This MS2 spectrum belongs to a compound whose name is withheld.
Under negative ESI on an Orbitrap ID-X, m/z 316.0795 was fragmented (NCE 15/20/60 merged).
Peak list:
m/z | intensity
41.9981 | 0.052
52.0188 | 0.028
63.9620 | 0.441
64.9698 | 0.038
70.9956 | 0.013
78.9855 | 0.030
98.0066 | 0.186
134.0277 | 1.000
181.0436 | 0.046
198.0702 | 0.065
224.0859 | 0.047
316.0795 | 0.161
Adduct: [M-H]-
Fragments: 198.0702 C8H12N3OS-; 134.0277 C4H8NO2S-; 98.0066 C4H4NS-; 63.9620 O2S-; 41.9981 CNO-
Diagnostic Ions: 41.9981 = cyanate
Formula: C12H19N3O3S2
Smiles: CCC(NC(=O)N1CCS(=O)(=O)CC1)c1nc(C)cs1
